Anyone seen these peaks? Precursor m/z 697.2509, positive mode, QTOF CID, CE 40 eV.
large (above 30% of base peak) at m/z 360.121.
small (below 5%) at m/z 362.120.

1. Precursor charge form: [2M+Na]+
2. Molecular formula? C15H20ClN5O2
